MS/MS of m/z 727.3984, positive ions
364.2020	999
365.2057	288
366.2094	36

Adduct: [2M+H]+
Neutral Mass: 363.1947
Formula: C22H25N3O2
Fragments: 364.2020 C22H26N3O2+
Smiles: CN1C(=O)CCc2cc(CNc3cccc(N4CCCCC4=O)c3)ccc21
Name: 1-methyl-6-({[3-(2-oxopiperidin-1-yl)phenyl]amino}methyl)-1,2,3,4-tetrahydroquinolin-2-one
Instrument: Bruker timsTOF Pro 2
Collision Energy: 20 eV
Ccs: 267.2
